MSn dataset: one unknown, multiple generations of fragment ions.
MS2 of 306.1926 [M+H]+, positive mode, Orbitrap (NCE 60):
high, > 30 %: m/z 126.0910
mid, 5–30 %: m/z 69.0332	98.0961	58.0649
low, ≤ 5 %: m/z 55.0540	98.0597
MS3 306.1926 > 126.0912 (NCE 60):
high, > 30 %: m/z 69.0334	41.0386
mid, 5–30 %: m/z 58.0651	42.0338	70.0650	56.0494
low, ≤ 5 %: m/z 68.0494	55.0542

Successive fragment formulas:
C15H24N5O2+ -(C8H12N4O)-> C7H12NO+
Elemental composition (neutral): C15H23N5O2. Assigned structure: CCC(C(=O)N1CC(n2nc(C)nc2C)C1)N1CCCC1=O.
